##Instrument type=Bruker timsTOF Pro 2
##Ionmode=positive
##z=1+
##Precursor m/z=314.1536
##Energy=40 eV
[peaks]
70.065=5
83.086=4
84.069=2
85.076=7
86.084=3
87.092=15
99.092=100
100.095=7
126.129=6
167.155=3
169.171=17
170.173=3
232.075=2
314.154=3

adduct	[M+H]+
formula	C14H23N3O3S
smiles	O=S(=O)(Cc1ccon1)N1CCN(CC2CCCC2)CC1
